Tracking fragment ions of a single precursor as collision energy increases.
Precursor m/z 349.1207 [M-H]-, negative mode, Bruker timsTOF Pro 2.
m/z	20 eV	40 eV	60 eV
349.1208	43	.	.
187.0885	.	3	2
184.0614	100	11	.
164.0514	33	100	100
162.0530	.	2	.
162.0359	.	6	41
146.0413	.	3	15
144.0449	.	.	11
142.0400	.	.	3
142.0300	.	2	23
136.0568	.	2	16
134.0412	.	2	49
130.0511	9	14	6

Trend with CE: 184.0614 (C8H10NO4-) dominant early, 164.0514 (C9H7FNO-) dominant late.
Assign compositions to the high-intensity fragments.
184.0614 C8H10NO4-, 164.0514 C9H7FNO-, 162.0359 C9H5FNO-, 146.0413 C9H5FN-, 144.0449 C9H6NO-, 142.0300 C9H4NO-, 136.0568 C8H7FN-, 134.0412 C8H5FN-
State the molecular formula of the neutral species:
C17H19FN2O5
What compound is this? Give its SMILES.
O=C(O)C1CN(C(=O)CCN2C(=O)CCc3cc(F)ccc32)CCO1
